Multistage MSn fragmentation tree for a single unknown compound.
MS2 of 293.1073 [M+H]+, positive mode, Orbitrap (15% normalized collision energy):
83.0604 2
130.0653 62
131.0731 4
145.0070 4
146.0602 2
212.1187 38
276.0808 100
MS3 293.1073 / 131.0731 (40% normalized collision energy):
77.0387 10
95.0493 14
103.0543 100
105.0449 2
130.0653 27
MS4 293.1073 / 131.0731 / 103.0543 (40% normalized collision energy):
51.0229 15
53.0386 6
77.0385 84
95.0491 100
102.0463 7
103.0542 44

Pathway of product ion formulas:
C13H17N4O2S+, minus C4H8N3O2S gives C9H9N+, minus CH2N gives C8H7+
Provide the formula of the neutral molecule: C13H16N4O2S. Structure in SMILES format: Cn1nccc1S(=O)(=O)NC1Cc2ccccc2C1N.
